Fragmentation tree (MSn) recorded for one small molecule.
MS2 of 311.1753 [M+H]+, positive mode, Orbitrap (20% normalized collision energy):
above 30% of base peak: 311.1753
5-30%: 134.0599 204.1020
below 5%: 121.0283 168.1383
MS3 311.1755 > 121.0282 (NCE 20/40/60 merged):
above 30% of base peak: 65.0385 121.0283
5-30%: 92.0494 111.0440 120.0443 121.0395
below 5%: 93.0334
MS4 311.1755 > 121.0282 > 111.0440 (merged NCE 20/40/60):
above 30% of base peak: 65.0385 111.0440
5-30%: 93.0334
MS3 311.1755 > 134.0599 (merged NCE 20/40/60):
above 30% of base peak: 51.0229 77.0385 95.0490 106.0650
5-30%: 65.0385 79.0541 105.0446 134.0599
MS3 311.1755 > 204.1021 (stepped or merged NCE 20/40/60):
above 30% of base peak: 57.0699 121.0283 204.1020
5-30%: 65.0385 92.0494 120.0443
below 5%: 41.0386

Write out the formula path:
C19H23N2O2+ -(C11H15NO)-> C8H8NO+
C19H23N2O2+ -(C7H9N)-> C12H14NO2+
formula: C19H22N2O2
smiles: CN(C(=O)c1ccc(NC(=O)C(C)(C)C)cc1)c1ccccc1
